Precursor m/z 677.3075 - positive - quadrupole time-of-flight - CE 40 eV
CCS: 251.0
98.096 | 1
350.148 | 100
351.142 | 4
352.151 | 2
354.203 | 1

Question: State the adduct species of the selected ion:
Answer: [2M+Na]+
Question: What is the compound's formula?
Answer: C18H21N3O3
Question: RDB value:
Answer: 10
Question: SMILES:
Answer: O=C1CC2(NC(=O)C3CNC(=O)c4ccccc43)CCCCC2N1
